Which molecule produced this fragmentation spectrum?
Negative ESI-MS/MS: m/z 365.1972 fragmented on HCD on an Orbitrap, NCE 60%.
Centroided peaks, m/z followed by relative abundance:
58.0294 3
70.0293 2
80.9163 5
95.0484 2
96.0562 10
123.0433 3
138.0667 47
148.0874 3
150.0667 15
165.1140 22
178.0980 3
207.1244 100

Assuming [M-H]-, subtracting the adduct gives 365.1972 + 1.0073 = 366.2045 Da for the neutral.
Formula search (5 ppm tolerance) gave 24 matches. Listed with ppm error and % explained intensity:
C16H26F4N4O +0.6 ppm, 98%
C14H23FN10O +1.2 ppm, 98%
C11H24F2N10O2 -1.9 ppm, 98%
C21H26N4O2 -3.0 ppm, 98%
C12H28FN8O2P -3.3 ppm, 98%
Tied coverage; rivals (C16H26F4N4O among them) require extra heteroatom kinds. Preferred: C21H26N4O2, -3.0 ppm, RDBE 11.
Subformula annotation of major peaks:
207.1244 C10H15N4O-, loss of C11H10O
178.0980 C9H12N3O-, loss of C12H13NO
165.1140 C8H13N4-, loss of C13H12O2
150.0667 C7H8N3O-, loss of C14H17NO
138.0667 C6H8N3O-, loss of C15H17NO
96.0562 C4H6N3-, loss of C17H19NO2
58.0294 C2H4NO-, loss of C19H21N3O
Fragments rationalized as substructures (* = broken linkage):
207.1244 *N1CCCC(c2[nH]ncc2NC(C)=O)C1
165.1140 *Nc1cn[nH]c1C1CCCN(*)C1
138.0667 *C(*)c1[nH]ncc1NC(C)=O
58.0294 *NC(C)=O
The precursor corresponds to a C21H26N4O2 species with structure C1(C(=O)N2CCCC(c3[nH]ncc3NC(C)=O)C2)CCCc2ccccc21.
